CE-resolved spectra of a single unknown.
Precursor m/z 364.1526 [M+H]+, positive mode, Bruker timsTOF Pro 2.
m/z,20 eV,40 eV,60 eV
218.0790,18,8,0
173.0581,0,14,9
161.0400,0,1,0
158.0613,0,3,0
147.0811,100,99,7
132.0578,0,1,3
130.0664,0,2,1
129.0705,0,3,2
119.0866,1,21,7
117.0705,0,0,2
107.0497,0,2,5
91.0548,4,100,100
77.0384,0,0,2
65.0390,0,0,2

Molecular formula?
C20H20F3NO2
Molecular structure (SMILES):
CC1COc2ccccc2C1NC(=O)Cc1cccc(CC(F)(F)F)c1
